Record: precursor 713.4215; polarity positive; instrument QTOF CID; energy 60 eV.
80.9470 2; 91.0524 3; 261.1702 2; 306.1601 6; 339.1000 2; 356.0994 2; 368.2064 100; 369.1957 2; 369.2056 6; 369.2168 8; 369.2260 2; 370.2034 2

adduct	[2M+Na]+
formula	C18H27N5O2
smiles	Cc1nn(C)c2ncc(NC(=O)NCCOC3CCCCC3C)cc12
